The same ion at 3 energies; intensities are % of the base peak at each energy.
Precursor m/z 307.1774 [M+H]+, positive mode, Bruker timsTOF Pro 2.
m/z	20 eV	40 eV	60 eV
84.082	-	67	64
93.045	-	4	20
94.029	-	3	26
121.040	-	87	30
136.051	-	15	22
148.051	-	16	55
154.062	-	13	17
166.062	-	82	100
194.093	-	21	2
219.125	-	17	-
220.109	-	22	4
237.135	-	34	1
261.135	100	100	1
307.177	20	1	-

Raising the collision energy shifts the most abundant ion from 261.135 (C13H17N4O2+) to 166.062 (C7H8N3O2+).
formula: C15H22N4O3
smiles: C(C)OC(=O)c1cnc(NCC2CCN(C(C)=O)C2)nc1C
